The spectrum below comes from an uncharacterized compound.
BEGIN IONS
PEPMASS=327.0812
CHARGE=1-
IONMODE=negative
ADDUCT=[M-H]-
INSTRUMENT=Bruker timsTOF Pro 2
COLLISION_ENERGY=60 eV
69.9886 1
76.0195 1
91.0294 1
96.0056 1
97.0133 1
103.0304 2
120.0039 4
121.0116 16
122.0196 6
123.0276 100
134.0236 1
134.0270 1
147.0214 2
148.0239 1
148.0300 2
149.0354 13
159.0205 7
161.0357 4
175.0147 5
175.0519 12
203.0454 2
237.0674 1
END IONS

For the [M-H]- case the neutral comes to 327.0812 + 1.0073 = 328.0885 Da.
77 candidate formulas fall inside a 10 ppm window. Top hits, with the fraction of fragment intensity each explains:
C8H18FN6O3PS +0.6 ppm, 90%
C17H16N2O3S +1.0 ppm, 94%
C14H17FN2O4S -2.5 ppm, 96%
C11H17N6O2PS +4.1 ppm, 94%
C12H16F4N2O2S +4.9 ppm, 95%
Tie-break: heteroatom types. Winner C17H16N2O3S (+1.0 ppm, RDBE 11); runner-up C14H17FN2O4S needs more element kinds.
Top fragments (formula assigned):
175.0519 C9H7N2O2-, loss of C8H8OS
175.0147 C8H3N2O3-, loss of C9H12S
161.0357 C8H5N2O2-, loss of C9H10OS
159.0205 C8H3N2O2-, loss of C9H12OS
149.0354 C7H5N2O2-, loss of C10H10OS
123.0276 C7H7S-, loss of C10H8N2O3
122.0196 C7H6S-, loss of C10H9N2O3
121.0116 C7H5S-, loss of C10H10N2O3
120.0039 C7H4S-, loss of C10H11N2O3
Substructures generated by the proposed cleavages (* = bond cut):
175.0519 *Nc1ccc2c(c1)NC(=O)C(C)O2
161.0357 *Nc1ccc2c(c1)NC(=O)C(*)O2
159.0205 *Nc1ccc2c(c1)NC(=O)C(*)O2
123.0276 *c1cc2c(s1)CCC2
Solution: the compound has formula C17H16N2O3S and SMILES N(C(=O)c1cc2c(s1)CCC2)c1ccc2c(c1)NC(=O)C(C)O2.
Stereoisomers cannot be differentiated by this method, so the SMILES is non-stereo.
